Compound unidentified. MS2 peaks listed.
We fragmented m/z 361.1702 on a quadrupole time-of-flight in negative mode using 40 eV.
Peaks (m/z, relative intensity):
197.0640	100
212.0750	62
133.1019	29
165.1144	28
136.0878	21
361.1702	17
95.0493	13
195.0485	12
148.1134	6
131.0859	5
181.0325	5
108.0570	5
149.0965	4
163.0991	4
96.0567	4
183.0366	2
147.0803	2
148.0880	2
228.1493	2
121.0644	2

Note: [M-H]- assumed; M = 361.1702 + 1.0073 = 362.1775 Da.
Elemental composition C18H26N4O2S (-0.5 ppm, RDBE 8), picked from 61 formulas within 10 ppm.
The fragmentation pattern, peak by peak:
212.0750 C10H14NO2S-, loss of C8H11N3
197.0640 C10H13O2S-, loss of C8H12N4
165.1144 C8H13N4-, loss of C10H12O2S
136.0878 C7H10N3-, loss of C11H15NO2S
133.1019 C10H13-, loss of C8H12N4O2S
Fragment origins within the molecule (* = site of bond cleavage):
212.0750 *N(*)S(=O)(=O)c1ccc(C(C)CC)cc1
197.0640 *S(=O)(=O)c1ccc(C(C)CC)cc1
165.1144 *N1CCCC(c2n[nH]c(C)n2)C1
133.1019 *c1ccc(C(C)CC)cc1
Result: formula C18H26N4O2S, SMILES CCC(C)c1ccc(S(=O)(=O)N2CCCC(c3n[nH]c(C)n3)C2)cc1
A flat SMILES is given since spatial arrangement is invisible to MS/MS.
